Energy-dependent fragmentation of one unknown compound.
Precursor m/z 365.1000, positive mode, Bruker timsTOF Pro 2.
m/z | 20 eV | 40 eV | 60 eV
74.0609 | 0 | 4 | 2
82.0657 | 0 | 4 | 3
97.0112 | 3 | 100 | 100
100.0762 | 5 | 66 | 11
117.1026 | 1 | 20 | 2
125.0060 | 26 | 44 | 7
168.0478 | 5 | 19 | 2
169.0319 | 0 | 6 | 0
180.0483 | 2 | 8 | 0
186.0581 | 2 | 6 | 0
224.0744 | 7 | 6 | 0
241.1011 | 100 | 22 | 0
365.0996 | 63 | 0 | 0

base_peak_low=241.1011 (C11H17N2O2S+); base_peak_high=97.0112 (C5H5S+)
Question: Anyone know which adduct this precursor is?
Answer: [M+H]+
Question: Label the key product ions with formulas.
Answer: 241.1011 C11H17N2O2S+; 168.0478 C8H10NOS+; 125.0060 C6H5OS+; 117.1026 C5H13N2O+; 100.0762 C5H10NO+; 97.0112 C5H5S+
Question: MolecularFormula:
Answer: C17H20N2O3S2
Question: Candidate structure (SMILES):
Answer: O=C(Cc1cccs1)NCC1CN(C(=O)Cc2cccs2)CCO1
